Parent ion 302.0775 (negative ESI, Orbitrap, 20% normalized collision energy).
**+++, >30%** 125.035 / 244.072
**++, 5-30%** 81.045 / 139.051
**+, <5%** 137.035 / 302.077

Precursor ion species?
[M-H]-
Formula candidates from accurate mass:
C7H16ClF2N7S (+1.1 ppm), C12H15F2N3O2S (-1.7 ppm), C14H13N3O5 (-2.5 ppm), C8H22N3O3PS2 (+2.5 ppm), C8H18ClN3O7 (+4.8 ppm); 19 CHNOPSFCl formulas within 5 ppm
Which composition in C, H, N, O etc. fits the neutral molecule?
C14H13N3O5
Top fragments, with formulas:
244.072 C12H10N3O3-, 139.051 C6H7N2O2-, 125.035 C5H5N2O2-, 81.045 C4H5N2-
The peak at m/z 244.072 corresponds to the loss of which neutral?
C2H2O2
double_bond_equivalents:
10
What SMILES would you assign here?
Cc1cc(C(=O)OCC(=O)Nc2ccc3c(c2)OCO3)n[nH]1
